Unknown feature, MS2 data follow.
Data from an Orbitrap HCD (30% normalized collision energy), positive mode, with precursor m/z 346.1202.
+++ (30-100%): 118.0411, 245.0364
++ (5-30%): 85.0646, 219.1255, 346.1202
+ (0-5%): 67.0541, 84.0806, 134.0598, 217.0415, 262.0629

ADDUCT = [M+H]+
FORMULA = C19H20ClNO3
GROUPS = amide, benzene ring, aryl chloride
SMILES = O=C(NCC1CCCO1)c1ccc(COc2ccc(Cl)cc2)cc1
